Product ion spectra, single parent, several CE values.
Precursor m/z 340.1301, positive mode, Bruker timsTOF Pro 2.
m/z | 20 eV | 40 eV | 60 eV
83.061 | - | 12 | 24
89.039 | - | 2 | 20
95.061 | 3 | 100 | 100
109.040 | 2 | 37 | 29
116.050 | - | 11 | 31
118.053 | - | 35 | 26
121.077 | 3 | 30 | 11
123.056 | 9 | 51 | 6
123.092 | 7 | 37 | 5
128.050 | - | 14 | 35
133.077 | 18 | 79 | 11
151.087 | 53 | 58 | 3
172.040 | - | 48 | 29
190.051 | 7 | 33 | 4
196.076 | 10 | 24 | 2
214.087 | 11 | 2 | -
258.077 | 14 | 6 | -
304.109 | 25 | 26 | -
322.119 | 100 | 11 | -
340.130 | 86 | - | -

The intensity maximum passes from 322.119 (C18H16N3O3+) at low energy to 95.061 (C5H7N2+) at high energy.
Adduct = [M+H]+
Fragments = 322.119 C18H16N3O3+, 304.109 C18H14N3O2+, 258.077 C14H12NO4+, 214.087 C13H12NO2+, 196.076 C13H10NO+, 190.051 C10H8NO3+, 172.040 C10H6NO2+, 151.087 C8H11N2O+
Formula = C18H17N3O4
Smiles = Cn1nccc1C1OCCC1NC(=O)c1coc(=O)c2ccccc12
